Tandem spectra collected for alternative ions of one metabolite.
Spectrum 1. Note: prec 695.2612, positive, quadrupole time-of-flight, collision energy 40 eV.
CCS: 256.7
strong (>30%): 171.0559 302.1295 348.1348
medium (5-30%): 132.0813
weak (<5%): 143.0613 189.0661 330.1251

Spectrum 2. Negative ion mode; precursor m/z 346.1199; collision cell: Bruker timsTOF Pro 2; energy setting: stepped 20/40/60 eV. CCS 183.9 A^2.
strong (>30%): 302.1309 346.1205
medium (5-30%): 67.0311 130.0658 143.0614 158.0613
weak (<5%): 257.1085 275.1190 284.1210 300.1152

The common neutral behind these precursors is 347.1270 from 695.2612 as [2M+H]+, 347.1272 from 346.1199 as [M-H]-.
Question: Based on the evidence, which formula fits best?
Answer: C20H17N3O3
Question: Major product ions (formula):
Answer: from the [M-H]- precursor, 302.1309 C19H16N3O-, 158.0613 C10H8NO-, 143.0614 C9H7N2-, 130.0658 C9H8N-, 67.0311 C3H3N2-
Question: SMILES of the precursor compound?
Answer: O=C(O)C1Cc2ccccc2CN1C(=O)c1cccc(-n2cccn2)c1
Question: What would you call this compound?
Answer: 2-[3-(1H-pyrazol-1-yl)benzoyl]-1,2,3,4-tetrahydroisoquinoline-3-carboxylic acid
